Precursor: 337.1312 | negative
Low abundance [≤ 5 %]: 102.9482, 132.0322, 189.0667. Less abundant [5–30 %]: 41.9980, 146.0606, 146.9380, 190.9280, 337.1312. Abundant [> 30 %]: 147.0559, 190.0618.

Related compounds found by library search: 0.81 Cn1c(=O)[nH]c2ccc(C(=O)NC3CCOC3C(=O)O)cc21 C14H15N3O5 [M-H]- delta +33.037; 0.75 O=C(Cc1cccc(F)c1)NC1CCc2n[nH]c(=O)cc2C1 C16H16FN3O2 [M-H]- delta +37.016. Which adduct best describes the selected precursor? [M-H]-. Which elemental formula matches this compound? C18H18N4O3. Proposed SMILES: c1cn2ncc(C(=O)NC(Cc3ccccc3)C(N)=O)c2cc1OC. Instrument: Orbitrap ID-X. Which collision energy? NCE 20.
